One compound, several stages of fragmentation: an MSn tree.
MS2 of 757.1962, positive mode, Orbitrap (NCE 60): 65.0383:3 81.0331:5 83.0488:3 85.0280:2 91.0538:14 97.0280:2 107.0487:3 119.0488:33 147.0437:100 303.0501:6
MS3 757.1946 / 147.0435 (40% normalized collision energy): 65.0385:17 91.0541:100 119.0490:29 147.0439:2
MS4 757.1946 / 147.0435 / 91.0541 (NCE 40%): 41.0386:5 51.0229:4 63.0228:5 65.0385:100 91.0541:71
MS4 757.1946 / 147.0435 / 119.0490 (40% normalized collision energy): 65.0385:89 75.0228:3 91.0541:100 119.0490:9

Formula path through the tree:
C36H37O18+, minus C27H30O16 gives C9H7O2+, minus C2O2 gives C7H7+
C36H37O18+, minus C27H30O16 gives C9H7O2+, minus CO gives C8H7O+
1. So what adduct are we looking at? [M+H]+
2. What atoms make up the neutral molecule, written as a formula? C36H36O18
3. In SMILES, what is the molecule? CC1OC(Oc2c(-c3ccc(O)c(O)c3)oc3cc(O)cc(O)c3c2=O)C(OC2OC(COC(=O)C=Cc3ccc(O)cc3)C(O)C(O)C2O)C(O)C1O
4. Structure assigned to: Quercetin 3-O-[2''-O-(6'''-O-p-coumaroyl)-b-D-glucopyranosyl]-a-L-rhamnopyranoside
5. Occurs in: Ginkgo biloba
